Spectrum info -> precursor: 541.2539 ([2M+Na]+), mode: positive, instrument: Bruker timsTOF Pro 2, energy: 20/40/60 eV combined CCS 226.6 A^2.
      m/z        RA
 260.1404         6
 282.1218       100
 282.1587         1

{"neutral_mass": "259.1321", "formula": "C14H17N3O2", "fragments": "282.1218 C14H17N3NaO2+"}
